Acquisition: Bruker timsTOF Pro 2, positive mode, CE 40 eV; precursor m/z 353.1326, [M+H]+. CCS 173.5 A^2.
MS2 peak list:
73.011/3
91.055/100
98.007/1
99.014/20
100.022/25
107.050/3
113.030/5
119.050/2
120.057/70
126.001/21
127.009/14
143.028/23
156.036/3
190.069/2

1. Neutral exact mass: 352.1245
2. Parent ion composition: C20H21N2O2S+
3. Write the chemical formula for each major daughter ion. 143.028 C5H7N2OS+; 127.009 C5H5NOS+; 126.001 C5H4NOS+; 120.057 C8H8O+; 107.050 C7H7O+; 100.022 C4H6NS+; 99.014 C4H5NS+; 91.055 C7H7+
4. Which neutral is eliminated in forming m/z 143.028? C15H14O
5. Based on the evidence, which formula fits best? C20H20N2O2S
6. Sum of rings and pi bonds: 12
7. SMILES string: Cc1ncsc1C(=O)NCCc1ccc(OCc2ccccc2)cc1
8. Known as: N-{2-[4-(benzyloxy)phenyl]ethyl}-4-methyl-1,3-thiazole-5-carboxamide
